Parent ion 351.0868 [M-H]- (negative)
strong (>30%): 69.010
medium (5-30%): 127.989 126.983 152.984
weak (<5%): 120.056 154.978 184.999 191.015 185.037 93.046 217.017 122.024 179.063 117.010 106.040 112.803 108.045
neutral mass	352.0938
candidate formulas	C15H17ClN4O4 (+0.7 ppm), C10H17ClF4N4O3 (+4.4 ppm), C21H12N4O2 (-5.5 ppm), C11H13ClN10O2 (+8.3 ppm), C18H13FN4O3 (-8.8 ppm); 117 CHNOPSFCl formulas within 10 ppm
formula	C15H17ClN4O4
fragments	127.989 C5H3ClNO-, 120.056 C6H6N3-, 69.010 C2HN2O-
groups	amide, pyridine, aryl chloride
smiles	O(CC)c1ncc(C(=O)NC2(c3ncon3)CCOCC2)cc1Cl
name	5-chloro-6-ethoxy-N-[4-(1,2,4-oxadiazol-3-yl)oxan-4-yl]pyridine-3-carboxamide
instrument	Bruker timsTOF Pro 2
collision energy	60 eV
ccs	187.6
